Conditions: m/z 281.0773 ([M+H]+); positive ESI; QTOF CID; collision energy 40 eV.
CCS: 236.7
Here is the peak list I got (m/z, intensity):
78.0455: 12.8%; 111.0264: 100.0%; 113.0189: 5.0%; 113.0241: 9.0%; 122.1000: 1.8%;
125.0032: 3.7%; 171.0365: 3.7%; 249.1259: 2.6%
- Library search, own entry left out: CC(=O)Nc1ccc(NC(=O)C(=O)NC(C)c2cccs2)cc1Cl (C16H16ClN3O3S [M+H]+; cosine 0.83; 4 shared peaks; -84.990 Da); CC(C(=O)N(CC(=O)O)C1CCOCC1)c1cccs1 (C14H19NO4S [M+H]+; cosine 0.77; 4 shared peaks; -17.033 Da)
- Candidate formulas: C13H16N2OS2 (-1.4 ppm), C7H15F3N2O4S (-1.6 ppm), C10H9FN6O3 (-7.1 ppm); 45 CHNOPSFCl formulas within 10 ppm
- Proposed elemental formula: C13H16N2OS2
- Product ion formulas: 111.0264 C6H7S+
- Structure, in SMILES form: Cc1ccsc1CNC(=O)NCc1sccc1C
